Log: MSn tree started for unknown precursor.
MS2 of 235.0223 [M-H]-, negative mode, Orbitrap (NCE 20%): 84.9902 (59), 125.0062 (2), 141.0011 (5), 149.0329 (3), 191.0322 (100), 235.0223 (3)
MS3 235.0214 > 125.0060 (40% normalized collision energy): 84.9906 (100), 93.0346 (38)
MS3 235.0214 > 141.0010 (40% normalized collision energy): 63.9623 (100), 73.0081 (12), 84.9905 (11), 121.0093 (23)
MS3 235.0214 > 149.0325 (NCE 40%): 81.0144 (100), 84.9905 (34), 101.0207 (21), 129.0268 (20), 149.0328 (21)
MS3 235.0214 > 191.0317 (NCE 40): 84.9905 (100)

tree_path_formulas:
C9H6F3O4- -(CO2)-> C8H6F3O2-
Q: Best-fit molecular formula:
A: C9H7F3O4
Q: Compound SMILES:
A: OC(=O)C(O)c1cccc(OC(F)(F)F)c1
